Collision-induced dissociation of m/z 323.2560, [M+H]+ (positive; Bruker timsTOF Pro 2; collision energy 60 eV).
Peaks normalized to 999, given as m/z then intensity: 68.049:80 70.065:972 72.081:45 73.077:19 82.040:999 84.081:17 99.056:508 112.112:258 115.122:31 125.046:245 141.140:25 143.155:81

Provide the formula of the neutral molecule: C16H30N6O. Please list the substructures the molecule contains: tertiary amine, urea, pyrrolidine. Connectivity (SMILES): CC(C)N1CCC(N(C)C(=O)NCc2ncnn2C(C)(C)C)C1.
